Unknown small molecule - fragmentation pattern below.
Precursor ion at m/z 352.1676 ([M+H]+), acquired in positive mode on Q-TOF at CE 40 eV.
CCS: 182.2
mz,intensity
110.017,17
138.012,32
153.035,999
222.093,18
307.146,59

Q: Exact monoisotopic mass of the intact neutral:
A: 351.1594
Q: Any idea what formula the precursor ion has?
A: C17H23FN3O4+
Q: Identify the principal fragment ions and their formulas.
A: 307.146 C16H20FN2O3+; 153.035 C8H6FO2+
Q: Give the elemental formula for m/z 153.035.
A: C8H6FO2+
Q: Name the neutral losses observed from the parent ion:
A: CH3NO (formamide (or NH3 + CO)) to 307.146
Q: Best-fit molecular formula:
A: C17H22FN3O4
Q: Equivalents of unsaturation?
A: 8
Q: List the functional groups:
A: amide, methoxy, tertiary amine, benzene ring, piperazine, aryl fluoride
Q: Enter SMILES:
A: NC(=O)C1(N2CCN(C(=O)c3c(F)cccc3OC)CC2)CCOC1
